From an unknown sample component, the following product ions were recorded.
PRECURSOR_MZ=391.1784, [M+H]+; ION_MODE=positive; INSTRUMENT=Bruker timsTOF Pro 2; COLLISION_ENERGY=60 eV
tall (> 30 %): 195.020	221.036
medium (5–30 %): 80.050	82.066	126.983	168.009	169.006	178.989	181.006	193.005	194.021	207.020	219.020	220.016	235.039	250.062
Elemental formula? C17H25F3N4OS
Elucidated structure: CC1CC(C)CN(C(=O)CN2CCN(c3ncc(C(F)(F)F)s3)CC2)C1
